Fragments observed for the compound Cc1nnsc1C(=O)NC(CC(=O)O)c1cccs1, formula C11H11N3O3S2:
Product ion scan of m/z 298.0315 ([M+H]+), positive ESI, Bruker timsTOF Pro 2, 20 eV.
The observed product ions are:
|| m/z || Int. ||
|| 101.017 || 27 ||
|| 113.006 || 8 ||
|| 144.023 || 100 ||
|| 155.016 || 9 ||
|| 170.038 || 7 ||
|| 214.028 || 4 ||
|| 238.011 || 5 ||
|| 298.032 || 52 ||
CCS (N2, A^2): 165.6
